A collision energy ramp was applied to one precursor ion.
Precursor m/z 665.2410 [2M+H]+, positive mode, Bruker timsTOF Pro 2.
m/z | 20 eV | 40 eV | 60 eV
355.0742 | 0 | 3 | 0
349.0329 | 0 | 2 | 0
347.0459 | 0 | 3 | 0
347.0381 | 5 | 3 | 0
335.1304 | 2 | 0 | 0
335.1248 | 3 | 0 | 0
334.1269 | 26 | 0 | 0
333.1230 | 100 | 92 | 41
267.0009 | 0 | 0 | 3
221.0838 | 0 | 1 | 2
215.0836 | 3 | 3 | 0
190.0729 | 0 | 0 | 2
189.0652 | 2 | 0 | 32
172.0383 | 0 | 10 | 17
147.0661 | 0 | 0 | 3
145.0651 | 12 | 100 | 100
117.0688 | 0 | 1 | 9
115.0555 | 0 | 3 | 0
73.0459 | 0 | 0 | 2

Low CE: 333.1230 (C20H17N2O3+) most intense. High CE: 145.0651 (C10H9O+) most intense.
Question: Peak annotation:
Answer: 333.1230 C20H17N2O3+; 189.0652 C10H9N2O2+; 172.0383 C10H6NO2+; 145.0651 C10H9O+
Question: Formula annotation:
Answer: C20H16N2O3
Question: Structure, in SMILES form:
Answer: CC(NC(=O)c1c[nH]c(=O)c2ccccc12)c1cc2ccccc2o1
